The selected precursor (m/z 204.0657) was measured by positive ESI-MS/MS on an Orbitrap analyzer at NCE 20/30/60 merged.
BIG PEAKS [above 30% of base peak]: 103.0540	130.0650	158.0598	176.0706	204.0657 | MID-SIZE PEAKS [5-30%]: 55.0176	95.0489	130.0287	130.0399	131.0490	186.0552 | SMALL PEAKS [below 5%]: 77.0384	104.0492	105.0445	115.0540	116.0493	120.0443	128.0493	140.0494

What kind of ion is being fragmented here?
[M+H]+
Anyone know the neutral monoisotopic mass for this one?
203.0582
Assignment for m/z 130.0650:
C9H8N+
Formula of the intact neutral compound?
C11H9NO3
2D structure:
Cc1c(C(=O)O)[nH]c(=O)c2ccccc12
